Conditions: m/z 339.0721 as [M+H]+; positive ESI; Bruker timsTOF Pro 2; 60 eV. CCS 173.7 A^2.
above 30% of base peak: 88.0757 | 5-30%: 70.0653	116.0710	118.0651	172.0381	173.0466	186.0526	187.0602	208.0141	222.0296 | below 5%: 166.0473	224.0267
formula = C13H14ClF3N2O3
groups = carboxylic acid, amide, tertiary amine, benzene ring, trifluoromethyl, aryl chloride
smiles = CC(C(=O)O)N(C)CC(=O)Nc1ccc(Cl)c(C(F)(F)F)c1
name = 2-[({[4-chloro-3-(trifluoromethyl)phenyl]carbamoyl}methyl)(methyl)amino]propanoic acid
